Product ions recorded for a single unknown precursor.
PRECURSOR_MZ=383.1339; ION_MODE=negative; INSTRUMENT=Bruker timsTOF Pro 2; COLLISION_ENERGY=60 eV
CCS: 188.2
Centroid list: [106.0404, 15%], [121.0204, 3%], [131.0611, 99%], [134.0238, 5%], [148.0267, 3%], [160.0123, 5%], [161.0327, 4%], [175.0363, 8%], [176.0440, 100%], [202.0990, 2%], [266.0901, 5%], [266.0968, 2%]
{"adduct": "[M+HCOO]-", "fragments": "266.0901 C13H11F3N3-, 176.0440 C6H5F3N3-, 161.0327 C6H4F3N2-, 160.0123 C5HF3N3-, 131.0611 C8H7N2-, 106.0404 C5H4N3-", "formula": "C16H17F3N4O", "rdbe": "9", "groups": "amide, aniline nitrogen, benzene ring, pyrimidine, trifluoromethyl", "smiles": "CCNC(=O)c1cccc(CNc2nc(C)cc(C(F)(F)F)n2)c1"}
